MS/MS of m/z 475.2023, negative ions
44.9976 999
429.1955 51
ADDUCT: [M+HCOO]-
CANDIDATE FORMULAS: C22H30N4O3S (+0.5 ppm), C19H36F2O4S2 (+4.2 ppm), C23H31N2O4P (+4.5 ppm); 67 CHNOPSFCl formulas within 5 ppm
FORMULA: C22H30N4O3S
SMILES: C(=O)(OCC)C1CCC(CNC(=O)N2CCCn3nc(-c4cccs4)cc3C2)CC1
INSTRUMENT: Orbitrap ID-X
COLLISION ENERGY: NCE 15
